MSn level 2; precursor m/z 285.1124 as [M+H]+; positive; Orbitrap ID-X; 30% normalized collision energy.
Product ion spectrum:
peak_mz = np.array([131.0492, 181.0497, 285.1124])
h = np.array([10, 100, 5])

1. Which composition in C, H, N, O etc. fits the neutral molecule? C17H16O4
2. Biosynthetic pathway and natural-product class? Shikimates and Phenylpropanoids / Flavonoids / Chalcones
3. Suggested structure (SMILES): COc1cc(O)c(C(=O)C=Cc2ccccc2)c(OC)c1
4. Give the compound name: Flavokawain b
5. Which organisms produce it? Piper methysticum, Piper majusculum, Persicaria ferruginea, Alpinia zerumbet and 11 more
